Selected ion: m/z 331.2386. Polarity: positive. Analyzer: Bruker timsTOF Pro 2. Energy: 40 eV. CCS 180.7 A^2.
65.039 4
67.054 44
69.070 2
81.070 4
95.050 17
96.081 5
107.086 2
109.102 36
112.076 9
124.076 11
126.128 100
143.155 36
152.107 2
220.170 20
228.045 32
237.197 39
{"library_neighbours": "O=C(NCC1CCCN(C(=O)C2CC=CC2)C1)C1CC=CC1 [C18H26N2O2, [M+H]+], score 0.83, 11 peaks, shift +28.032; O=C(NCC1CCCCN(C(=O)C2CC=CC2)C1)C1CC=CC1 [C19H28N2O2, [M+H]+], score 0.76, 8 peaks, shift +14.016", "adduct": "[M+H]+", "formula": "C20H30N2O2", "smiles": "O=C(NCC1CCC(CNC(=O)C2CC=CC2)CC1)C1CC=CC1"}
